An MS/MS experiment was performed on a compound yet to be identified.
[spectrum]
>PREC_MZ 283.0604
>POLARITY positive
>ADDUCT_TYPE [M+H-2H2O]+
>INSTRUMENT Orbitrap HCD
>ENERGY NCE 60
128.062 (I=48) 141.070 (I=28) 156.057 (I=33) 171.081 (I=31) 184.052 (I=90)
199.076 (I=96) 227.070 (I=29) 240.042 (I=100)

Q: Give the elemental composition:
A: C16H14O7
Q: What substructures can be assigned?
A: ester; ketone; phenol; methoxy; benzene ring
Q: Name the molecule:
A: methyl 2-(2,6-dihydroxy-4-methylbenzoyl)-3,5-dihydroxybenzoate
Q: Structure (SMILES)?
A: COC(=O)c1cc(O)cc(O)c1C(=O)c1c(O)cc(C)cc1O
